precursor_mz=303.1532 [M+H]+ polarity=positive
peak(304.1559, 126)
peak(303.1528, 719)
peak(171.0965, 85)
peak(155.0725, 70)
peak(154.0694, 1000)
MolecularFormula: C17H22N2OS. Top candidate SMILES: CCc1nc(CCNC(=O)CCc2ccccc2)sc1C. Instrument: Bruker timsTOF Pro 2. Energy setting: 20 eV. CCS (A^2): 167.6.
